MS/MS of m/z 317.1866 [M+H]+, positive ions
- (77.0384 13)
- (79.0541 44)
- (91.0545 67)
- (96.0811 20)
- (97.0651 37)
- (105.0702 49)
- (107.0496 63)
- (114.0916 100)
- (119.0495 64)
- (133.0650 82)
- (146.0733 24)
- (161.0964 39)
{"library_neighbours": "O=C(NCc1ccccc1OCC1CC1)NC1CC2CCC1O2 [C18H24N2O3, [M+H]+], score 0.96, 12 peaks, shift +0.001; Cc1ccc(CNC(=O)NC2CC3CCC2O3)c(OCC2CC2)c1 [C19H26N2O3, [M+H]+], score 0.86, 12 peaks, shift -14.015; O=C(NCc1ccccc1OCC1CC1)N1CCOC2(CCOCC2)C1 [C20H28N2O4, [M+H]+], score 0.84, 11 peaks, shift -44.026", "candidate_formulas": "C18H24N2O3 (+2.0 ppm), C15H28ClF3O (+3.9 ppm), C13H24F4N2O2 (+6.1 ppm), C11H21FN8O2 (+6.9 ppm), C18H27ClF2 (+7.6 ppm); 24 CHNOPSFCl formulas within 10 ppm", "formula": "C18H24N2O3", "fragments": "161.0964 C11H13O+; 133.0650 C9H9O+; 119.0495 C8H7O+; 114.0916 C6H12NO+; 107.0496 C7H7O+; 105.0702 C8H9+; 91.0545 C7H7+; 79.0541 C6H7+", "groups": "urea, benzene ring", "smiles": "O=C(NCc1ccccc1OC1CCC1)NC1CC2CCC1O2", "instrument": "Bruker timsTOF Pro 2", "collision_energy": "40 eV", "ccs": "174.9"}
